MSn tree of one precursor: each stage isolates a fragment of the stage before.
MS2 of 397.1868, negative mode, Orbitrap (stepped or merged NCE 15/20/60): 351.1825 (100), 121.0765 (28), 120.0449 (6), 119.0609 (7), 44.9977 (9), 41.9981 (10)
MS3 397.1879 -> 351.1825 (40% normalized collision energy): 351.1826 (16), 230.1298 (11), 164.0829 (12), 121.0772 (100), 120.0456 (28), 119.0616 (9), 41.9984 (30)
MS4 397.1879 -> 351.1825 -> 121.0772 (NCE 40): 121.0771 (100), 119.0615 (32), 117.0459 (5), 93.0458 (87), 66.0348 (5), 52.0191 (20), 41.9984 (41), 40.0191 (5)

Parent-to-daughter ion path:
C21H25N4O4- -(CH2O2)-> C20H23N4O2- -(C13H14N2O2)-> C7H9N2-
adduct: [M+HCOO]-
formula: C20H24N4O2
smiles: O=C(NC1CCCN(C(=O)c2ccccc2)C1)c1n[nH]c2c1CCCC2
